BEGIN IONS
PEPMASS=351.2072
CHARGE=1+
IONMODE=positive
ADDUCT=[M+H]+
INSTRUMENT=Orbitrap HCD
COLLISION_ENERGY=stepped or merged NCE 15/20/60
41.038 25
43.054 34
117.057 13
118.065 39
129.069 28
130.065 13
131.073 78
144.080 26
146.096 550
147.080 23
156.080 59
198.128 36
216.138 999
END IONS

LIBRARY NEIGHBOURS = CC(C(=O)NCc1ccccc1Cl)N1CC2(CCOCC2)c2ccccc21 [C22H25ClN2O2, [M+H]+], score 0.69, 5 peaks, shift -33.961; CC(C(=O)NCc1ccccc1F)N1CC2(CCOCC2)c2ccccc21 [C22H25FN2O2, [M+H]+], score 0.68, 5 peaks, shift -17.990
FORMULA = C22H26N2O2
PRECURSOR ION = C22H27N2O2+
FRAGMENTS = 216.138 C14H18NO+; 198.128 C14H16N+; 156.080 C11H10N+; 146.096 C10H12N+; 131.073 C9H9N+; 118.065 C8H8N+; 43.054 C3H7+
SMILES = CC(=O)N(c1ccccc1)C1CC(C)N(C(=O)C(C)C)c2ccccc21
